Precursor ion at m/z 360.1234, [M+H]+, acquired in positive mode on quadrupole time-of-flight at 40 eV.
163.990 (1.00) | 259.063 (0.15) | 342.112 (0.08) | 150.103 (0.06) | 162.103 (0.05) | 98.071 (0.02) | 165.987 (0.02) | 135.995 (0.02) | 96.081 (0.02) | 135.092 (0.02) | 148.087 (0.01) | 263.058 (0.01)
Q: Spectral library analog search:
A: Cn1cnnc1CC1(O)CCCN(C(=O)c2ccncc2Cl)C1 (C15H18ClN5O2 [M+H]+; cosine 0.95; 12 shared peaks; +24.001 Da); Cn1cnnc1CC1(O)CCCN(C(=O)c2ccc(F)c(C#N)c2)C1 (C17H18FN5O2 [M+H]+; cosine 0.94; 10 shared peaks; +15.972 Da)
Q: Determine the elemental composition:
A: C17H18ClN5O2
Q: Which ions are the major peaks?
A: 342.112 C17H17ClN5O+, 259.063 C14H12ClN2O+, 163.990 C8H3ClNO+
Q: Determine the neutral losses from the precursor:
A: H2O (water) to 342.112
Q: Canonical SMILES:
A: Cn1cnnc1CC1(O)CCCN(C(=O)c2cc(C#N)ccc2Cl)C1
